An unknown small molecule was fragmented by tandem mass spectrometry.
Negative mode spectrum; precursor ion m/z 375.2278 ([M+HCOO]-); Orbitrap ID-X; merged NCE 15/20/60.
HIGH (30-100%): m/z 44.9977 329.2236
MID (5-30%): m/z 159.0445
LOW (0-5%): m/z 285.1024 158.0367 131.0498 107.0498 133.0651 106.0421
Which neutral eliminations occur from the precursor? CH2O2 (formic acid from the adduct) to 329.2236. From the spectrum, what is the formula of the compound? C20H30N2O2. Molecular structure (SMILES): CCN(CC)CC1CCN(C(=O)C2CC2c2cccc(O)c2)CC1.
